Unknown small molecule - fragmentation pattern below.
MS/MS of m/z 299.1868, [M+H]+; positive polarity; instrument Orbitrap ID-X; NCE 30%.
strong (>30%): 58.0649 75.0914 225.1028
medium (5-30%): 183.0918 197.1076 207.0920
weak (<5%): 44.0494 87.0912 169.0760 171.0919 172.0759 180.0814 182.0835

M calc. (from [M+H]+): 299.1868 - 1.0073 = 298.1795 Da
Even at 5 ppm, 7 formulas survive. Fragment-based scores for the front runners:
C9H24ClFN8 -0.4 ppm, 89%
C17H22N4O +0.5 ppm, 95%
C9H26N6O3S +2.7 ppm, 53%
C14H23FN4O2 -3.3 ppm, 52%
C12H22F4N4 +4.9 ppm, 52%
Formula C17H22N4O matches the most product ion signal (+0.5 ppm, 9 rings plus double bonds).
Main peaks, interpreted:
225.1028 C14H13N2O+, loss of C3H10N2
207.0920 C14H11N2+, loss of C3H12N2O
183.0918 C12H11N2+, loss of C5H12N2O
75.0914 C3H11N2+, loss of C14H12N2O
58.0649 C3H8N+, loss of C14H15N3O
Likely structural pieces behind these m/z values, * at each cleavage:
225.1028 *Cc1c[nH]cc1-c1cccc(NC(=O)C=C)c1
183.0918 *c1cccc(-c2c[nH]cc2CN(*)C)c1
75.0914 *N(C)CCN
It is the C17H22N4O compound drawn as C=CC(=O)Nc1cccc(-c2c[nH]cc2CN(C)CCN)c1.
How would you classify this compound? Organoheterocyclic compounds > Pyrroles > Substituted pyrroles
